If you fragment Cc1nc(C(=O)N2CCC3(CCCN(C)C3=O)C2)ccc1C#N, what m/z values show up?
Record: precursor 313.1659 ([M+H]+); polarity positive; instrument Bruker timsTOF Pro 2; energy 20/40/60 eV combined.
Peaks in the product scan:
[313.1664,999] / [117.0451,600] / [140.1075,216] / [90.0340,172] / [110.0967,111] / [167.1184,66] / [112.1125,58]
